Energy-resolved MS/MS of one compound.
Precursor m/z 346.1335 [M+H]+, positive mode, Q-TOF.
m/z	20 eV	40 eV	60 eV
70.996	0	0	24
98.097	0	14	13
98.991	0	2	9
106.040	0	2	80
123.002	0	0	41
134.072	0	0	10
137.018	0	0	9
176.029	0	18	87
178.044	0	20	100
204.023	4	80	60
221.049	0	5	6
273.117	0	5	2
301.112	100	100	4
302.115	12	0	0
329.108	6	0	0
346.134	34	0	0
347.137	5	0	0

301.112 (C15H17N4OS+) rules the low-energy spectrum, and 178.044 (C8H8N3S+) rules the high-energy one.
FORMULA	C16H19N5O2S
SMILES	Cc1nc(-c2ncccn2)sc1C(=O)NC1(C(N)=O)CCCCC1
